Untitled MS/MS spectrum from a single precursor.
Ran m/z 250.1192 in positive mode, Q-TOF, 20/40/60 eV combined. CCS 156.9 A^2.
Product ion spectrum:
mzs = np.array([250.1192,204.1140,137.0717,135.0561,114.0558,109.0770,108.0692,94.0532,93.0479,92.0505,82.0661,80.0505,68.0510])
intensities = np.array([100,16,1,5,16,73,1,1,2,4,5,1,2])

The [M+H]+ assignment implies a neutral mass of 250.1192 - 1.0073 = 249.1119 Da.
Of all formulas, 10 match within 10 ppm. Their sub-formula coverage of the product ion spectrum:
C9H16FN3O4 -2.3 ppm, 89%
C12H15N3O3 +2.3 ppm, 97%
C10H17F2N3S +3.2 ppm, 69%
C7H16ClN7O +5.8 ppm, 66%
C10H12FN7 -7.6 ppm, 80%
Fragment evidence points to C12H15N3O3; deviation +2.3 ppm, 7 rings plus double bonds.
Major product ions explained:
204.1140 C11H14N3O+, loss of formic acid (or H2O + CO) (CH2O2)
135.0561 C7H7N2O+, loss of C5H9NO2
114.0558 C5H8NO2+, loss of C7H8N2O
109.0770 C6H9N2+, loss of C6H7NO3
92.0505 C6H6N+, loss of C6H10N2O3
82.0661 C5H8N+, loss of C7H8N2O3
Fragment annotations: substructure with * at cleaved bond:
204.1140 *C1CCC(C(=O)Nc2cncc(C)c2)N1
135.0561 *C(=O)Nc1cncc(C)c1
114.0558 *C1CCC(C(=O)O)N1
109.0770 *Nc1cncc(C)c1
Compound: Cc1cncc(NC(=O)C2CCC(C(=O)O)N2)c1; Formula: C12H15N3O3
